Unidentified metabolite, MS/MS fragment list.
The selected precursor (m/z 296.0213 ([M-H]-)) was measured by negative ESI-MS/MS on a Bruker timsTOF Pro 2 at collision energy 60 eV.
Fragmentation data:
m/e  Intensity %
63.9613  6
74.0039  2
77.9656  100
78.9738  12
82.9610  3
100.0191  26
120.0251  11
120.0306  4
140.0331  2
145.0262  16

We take [M-H]-, so the intact neutral weighs 296.0213 + 1.0073 = 297.0286 Da.
Got 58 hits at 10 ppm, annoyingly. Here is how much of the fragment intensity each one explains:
C10H10F3NO4S +1.1 ppm, 100%
C9H8F4N3O2P -1.5 ppm, 93%
C6H15ClF2N3O2PS +2.2 ppm, 92%
C5H11ClF3N5O2S +3.9 ppm, 97%
Top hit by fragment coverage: C10H10F3NO4S [+1.1 ppm, RDBE 5]
Assigned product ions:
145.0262 C7H4F3-, loss of C3H5NO4S
78.9738 HNO2S-, loss of C10H8F3O2
77.9656 NO2S-, loss of C10H9F3O2
63.9613 O2S-, loss of C10H9F3NO2
Fragment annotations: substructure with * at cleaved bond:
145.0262 *c1ccccc1C(F)(F)F
78.9738 *NS(*)(=O)=O
77.9656 *NS(*)(=O)=O
It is 3-[2-(trifluoromethyl)benzenesulfonamido]propanoic acid, C10H10F3NO4S; SMILES string O=C(O)CCNS(=O)(=O)c1ccccc1C(F)(F)F.
